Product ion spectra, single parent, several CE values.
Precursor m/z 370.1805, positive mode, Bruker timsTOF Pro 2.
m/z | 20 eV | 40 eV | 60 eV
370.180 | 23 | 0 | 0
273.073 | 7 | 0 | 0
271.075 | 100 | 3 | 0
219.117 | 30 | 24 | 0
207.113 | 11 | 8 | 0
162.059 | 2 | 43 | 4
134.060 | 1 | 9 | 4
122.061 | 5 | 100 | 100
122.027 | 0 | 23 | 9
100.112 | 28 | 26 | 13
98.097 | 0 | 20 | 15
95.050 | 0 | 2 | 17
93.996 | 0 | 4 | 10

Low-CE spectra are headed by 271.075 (C11H15N2O4S+); high-CE spectra are headed by 122.061 (C7H8NO+).
ADDUCT: [M+H]+
FORMULA: C17H27N3O4S
SMILES: CCN(CC(=O)Nc1ccc(OC)cc1)S(=O)(=O)N1CCCCCC1
NAME: 2-[(azepane-1-sulfonyl)(ethyl)amino]-N-(4-methoxyphenyl)acetamide
